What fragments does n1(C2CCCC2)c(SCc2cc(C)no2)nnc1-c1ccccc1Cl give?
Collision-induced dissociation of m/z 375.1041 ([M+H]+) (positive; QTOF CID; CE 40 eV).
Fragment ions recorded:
96.044	69	C5H6NO+
138.011	16
180.033	19	C8H7ClN3+
210.997	47
212.005	100	C8H7ClN3S+
212.999	30
224.005	49	C9H7ClN3S+
238.020	26	C10H9ClN3S+
251.999	12
307.042	15	C13H12ClN4OS+
Collision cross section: 180.7
